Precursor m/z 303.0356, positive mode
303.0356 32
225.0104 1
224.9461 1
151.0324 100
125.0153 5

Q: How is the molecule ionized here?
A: [M+H]+
Q: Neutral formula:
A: C15H11ClN2OS
Q: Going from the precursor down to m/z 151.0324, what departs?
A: C8H5ClO
Q: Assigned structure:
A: O=C(Cc1ccccc1Cl)Nc1nc2ccccc2s1
Q: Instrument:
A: Orbitrap ID-X
Q: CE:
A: 20% (normalized)
